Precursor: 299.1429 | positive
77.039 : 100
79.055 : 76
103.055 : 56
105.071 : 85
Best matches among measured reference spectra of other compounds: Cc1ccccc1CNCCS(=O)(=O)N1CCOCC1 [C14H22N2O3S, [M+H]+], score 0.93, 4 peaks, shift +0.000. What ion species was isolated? [M+H]+. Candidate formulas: C14H22N2O3S (+1.7 ppm), C12H24FO5P (+3.6 ppm), C8H23N6O2PS (+5.2 ppm), C13H25Cl2FN2 (-7.6 ppm); 32 CHNOPSFCl formulas within 10 ppm. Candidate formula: C14H22N2O3S. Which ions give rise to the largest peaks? 105.071 C8H9+, 103.055 C8H7+, 77.039 C6H5+. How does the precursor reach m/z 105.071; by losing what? C6H14N2O3S. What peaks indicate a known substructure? 77.039 = phenyl. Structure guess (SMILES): Cc1cc(C)ccc1S(=O)(=O)N(CC)CC(=O)NCC. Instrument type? Bruker timsTOF Pro 2. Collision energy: 60 eV. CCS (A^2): 166.8.
